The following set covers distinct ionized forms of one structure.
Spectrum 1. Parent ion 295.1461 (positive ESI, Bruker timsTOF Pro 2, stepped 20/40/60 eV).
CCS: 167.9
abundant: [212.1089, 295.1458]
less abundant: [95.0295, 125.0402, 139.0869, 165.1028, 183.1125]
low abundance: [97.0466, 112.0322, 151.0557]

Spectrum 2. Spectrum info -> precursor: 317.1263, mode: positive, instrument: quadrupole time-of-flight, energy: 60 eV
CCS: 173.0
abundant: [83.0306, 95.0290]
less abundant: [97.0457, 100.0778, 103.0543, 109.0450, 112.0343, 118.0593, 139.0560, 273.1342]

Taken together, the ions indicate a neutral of 294.1388 from 295.1461 as [M+H]+; 294.1371 from 317.1263 as [M+Na]+.
Formula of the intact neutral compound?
C15H19FN2O3
Annotate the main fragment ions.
from the [M+Na]+ precursor, 273.1342 C14H19FN2NaO+; 109.0450 C7H6F+; 103.0543 C8H7+; 95.0290 C6H4F+
Assigned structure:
Cc1cc(CN(C)CC(O)COc2ccc(F)cc2)no1
